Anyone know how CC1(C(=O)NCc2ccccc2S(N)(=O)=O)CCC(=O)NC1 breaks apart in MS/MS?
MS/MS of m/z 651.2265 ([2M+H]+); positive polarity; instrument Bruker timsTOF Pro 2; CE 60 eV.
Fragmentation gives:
112.076 ... 72.5, 137.006 ... 7.9, 139.087 ... 100.0, 170.028 ... 67.1, 187.053 ... 36.8,
252.069 ... 32.7, 280.064 ... 94.3
